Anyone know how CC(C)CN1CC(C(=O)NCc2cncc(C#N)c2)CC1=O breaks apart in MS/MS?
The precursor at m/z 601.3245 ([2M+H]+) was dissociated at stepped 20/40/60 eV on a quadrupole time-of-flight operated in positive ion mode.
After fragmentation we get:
strong (>30%): 301.167
medium (5-30%): 86.097
weak (<5%): 245.104
CCS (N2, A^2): 237.5
